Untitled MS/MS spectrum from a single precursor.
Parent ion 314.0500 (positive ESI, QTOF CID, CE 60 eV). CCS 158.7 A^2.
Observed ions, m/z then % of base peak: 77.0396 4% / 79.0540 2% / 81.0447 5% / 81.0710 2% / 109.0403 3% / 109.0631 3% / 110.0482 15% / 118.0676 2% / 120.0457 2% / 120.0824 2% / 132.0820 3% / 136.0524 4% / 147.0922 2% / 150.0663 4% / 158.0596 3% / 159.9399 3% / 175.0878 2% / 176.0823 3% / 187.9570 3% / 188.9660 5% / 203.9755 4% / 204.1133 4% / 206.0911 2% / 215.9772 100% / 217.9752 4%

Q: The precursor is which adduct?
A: [M+H]+
Q: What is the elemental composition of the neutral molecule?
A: C12H16BrN3O2
Q: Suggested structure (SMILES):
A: Cn1ncc(N2CCC3(CCOC3)C2)c(Br)c1=O
